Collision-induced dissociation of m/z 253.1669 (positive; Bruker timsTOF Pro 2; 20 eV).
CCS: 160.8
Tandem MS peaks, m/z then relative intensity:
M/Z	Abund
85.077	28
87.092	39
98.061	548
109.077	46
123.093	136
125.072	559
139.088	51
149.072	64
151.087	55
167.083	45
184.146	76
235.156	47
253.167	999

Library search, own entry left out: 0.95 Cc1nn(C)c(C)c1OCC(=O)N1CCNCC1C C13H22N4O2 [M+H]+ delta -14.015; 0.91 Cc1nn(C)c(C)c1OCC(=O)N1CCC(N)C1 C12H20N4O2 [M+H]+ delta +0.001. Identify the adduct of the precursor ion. [M+H]+. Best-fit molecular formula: C12H20N4O2. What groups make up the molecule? amide, secondary amine, piperazine, pyrazole. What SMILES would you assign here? Cc1nn(C)c(C)c1OCC(=O)N1CCNCC1.
